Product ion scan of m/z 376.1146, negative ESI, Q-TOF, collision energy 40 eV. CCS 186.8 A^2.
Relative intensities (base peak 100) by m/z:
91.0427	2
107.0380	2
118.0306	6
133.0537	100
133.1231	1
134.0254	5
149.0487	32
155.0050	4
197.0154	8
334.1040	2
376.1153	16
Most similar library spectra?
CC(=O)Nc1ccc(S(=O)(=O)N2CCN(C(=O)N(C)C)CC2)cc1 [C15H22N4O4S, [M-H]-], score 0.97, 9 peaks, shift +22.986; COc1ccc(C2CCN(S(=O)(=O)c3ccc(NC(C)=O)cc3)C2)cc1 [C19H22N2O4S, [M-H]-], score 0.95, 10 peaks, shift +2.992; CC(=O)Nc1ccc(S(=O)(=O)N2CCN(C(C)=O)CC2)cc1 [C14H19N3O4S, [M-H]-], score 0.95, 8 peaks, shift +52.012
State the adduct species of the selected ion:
[M-H]-
Mass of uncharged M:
377.1209
Molecular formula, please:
C18H20FN3O3S
Annotate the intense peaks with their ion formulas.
155.0050 C6H5NO2S-; 133.0537 C8H7NO-
Index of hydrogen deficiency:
10
Give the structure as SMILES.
CC(=O)Nc1ccc(S(=O)(=O)N2CCN(c3ccccc3F)CC2)cc1
